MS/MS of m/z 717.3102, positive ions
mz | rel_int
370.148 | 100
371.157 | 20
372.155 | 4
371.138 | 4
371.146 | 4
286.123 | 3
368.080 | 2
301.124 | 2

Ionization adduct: [2M+Na]+. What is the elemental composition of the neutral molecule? C16H21N5O4. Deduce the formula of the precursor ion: C32H42N10NaO8+. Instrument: Bruker timsTOF Pro 2. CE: stepped 20/40/60 eV. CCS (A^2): 254.1.
